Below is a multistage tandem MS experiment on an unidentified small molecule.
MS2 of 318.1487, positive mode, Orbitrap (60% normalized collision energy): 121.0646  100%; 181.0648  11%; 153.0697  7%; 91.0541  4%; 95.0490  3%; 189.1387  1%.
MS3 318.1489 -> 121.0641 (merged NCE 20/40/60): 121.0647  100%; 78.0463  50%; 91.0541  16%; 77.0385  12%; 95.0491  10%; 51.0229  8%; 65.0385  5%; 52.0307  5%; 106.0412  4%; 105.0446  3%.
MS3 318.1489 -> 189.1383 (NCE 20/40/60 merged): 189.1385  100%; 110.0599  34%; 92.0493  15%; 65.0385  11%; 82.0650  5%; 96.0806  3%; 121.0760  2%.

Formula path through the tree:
C21H20NO2+ -(C13H11NO)-> C8H9O+
Question: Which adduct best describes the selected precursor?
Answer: [M+H]+
Question: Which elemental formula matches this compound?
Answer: C21H19NO2
Question: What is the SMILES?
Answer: COc1ccc(CNC(=O)c2ccccc2-c2ccccc2)cc1
